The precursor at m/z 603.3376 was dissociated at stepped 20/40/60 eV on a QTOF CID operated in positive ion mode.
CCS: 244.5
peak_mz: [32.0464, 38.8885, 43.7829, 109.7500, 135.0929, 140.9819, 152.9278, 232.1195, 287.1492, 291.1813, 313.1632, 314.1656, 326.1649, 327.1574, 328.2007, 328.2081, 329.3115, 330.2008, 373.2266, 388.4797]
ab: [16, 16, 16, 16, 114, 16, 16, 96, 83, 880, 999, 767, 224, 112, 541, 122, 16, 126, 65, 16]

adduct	[2M+Na]+
formula	C15H22N4O2
smiles	Cn1nc(CNC(=O)C23CNCC2COC3)cc1C1CC1
